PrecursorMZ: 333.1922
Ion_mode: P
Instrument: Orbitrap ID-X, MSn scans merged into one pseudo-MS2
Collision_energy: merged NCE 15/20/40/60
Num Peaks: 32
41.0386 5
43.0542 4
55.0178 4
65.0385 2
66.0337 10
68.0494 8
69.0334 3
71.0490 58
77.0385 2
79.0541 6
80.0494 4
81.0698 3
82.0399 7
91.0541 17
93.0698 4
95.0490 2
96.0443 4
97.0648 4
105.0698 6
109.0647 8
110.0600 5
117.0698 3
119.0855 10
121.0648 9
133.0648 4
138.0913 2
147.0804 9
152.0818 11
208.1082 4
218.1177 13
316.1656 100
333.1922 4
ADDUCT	[M+H]+
CANDIDATE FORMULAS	C17H24N4O3 (+0.2 ppm), C15H26F2N4S (+0.9 ppm), C14H28ClF3N2O (+2.1 ppm), C14H25FN4O4 (-3.2 ppm); 15 CHNOPSFCl formulas within 5 ppm
FORMULA	C17H24N4O3
FRAGMENTS	316.1656 C17H22N3O3+; 152.0818 C7H10N3O+; 119.0855 C9H11+; 91.0541 C7H7+; 71.0490 C4H7O+
NEUTRAL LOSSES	H3N (ammonia) to 316.1656
SMILES	Cc1ccccc1OCC(O)Cn1cc(C(N)C2CCCO2)nn1
